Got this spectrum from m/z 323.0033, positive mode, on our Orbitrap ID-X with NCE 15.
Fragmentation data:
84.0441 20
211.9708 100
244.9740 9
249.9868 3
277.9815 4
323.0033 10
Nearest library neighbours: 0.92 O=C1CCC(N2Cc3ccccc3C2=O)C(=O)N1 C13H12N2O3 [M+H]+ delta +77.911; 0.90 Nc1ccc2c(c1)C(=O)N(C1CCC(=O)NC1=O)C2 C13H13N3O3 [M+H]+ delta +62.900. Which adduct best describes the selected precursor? [M+H]+. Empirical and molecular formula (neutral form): C13H11BrN2O3. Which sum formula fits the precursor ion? C13H12BrN2O3+. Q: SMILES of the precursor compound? O=C1CCC(N2Cc3c(Br)cccc3C2=O)C(=O)N1. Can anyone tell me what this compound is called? 3-(4-Bromo-1-oxoisoindolin-2-yl)piperidine-2,6-dione.
